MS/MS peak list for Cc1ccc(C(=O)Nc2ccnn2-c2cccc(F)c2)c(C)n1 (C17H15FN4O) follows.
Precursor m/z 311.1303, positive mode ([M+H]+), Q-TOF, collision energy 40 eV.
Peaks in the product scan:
LARGE (> 30 %) at m/z 106.0657 [C7H8N+],134.0606 [C8H8NO+].
MEDIUM (5–30 %) at m/z 77.0392,79.0548,108.0808 [C7H10N+],178.0781 [C9H9FN3+].
Collision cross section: 166.4
